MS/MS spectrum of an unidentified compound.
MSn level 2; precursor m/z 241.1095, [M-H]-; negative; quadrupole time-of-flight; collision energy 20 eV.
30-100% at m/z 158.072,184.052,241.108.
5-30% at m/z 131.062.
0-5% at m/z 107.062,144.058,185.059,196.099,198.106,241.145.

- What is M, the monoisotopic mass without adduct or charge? 242.1168
- Formula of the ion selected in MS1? C13H13N4O-
- For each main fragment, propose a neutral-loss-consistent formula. 184.052 C10H6N3O-; 158.072 C9H8N3-; 131.062 C8H7N2-
- Annotation, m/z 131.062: C8H7N2-
- Which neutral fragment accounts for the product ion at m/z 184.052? C3H7N
- Composition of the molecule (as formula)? C13H14N4O
- Degree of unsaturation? 9
- What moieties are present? amide, benzene ring
- Any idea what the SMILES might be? O=C(CNc1cnc2ccccc2n1)NC1CC1
